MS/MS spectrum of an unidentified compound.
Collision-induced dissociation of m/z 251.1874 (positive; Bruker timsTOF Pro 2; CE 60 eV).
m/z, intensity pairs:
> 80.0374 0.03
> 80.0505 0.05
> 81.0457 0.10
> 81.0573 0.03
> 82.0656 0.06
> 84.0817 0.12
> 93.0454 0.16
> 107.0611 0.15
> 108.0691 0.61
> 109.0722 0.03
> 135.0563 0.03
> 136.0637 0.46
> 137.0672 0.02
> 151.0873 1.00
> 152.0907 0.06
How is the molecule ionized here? [M+H]+
Peak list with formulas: 151.0873 C8H11N2O+; 136.0637 C7H8N2O+; 108.0691 C6H8N2+
Formula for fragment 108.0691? C6H8N2+
Candidate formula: C13H22N4O
What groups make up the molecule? amide; primary amine; piperidine; pyrazole
Enter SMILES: CC(C)c1cc(C(=O)N2CCCC(N)C2)nn1C
